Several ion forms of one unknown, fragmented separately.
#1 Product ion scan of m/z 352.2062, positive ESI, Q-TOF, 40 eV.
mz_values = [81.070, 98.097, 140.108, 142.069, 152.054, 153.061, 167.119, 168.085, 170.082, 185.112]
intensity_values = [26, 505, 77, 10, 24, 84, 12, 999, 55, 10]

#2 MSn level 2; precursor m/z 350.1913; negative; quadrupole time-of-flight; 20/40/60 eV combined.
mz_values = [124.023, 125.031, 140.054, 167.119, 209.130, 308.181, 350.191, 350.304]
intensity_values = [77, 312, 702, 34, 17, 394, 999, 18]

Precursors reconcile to 351.1989 from 352.2062 as [M+H]+; 351.1986 from 350.1913 as [M-H]-.
{"formula": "C18H29N3O2S", "fragments": "from the [M-H]- precursor, 308.181 C16H26N3OS-; 167.119 C9H15N2O-; 140.054 C7H10NS-; 125.031 C6H7NS-; 124.023 C6H6NS-", "smiles": "CC(C)(C)c1csc(C(C)NC(=O)C(CC2CCC2)NC(C)=O)n1"}
